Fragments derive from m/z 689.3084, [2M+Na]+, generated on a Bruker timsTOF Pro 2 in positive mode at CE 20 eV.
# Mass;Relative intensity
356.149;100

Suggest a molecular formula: C19H19N5O
Which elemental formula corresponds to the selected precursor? C38H38N10NaO2+
Major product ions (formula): 356.149 C19H19N5NaO+
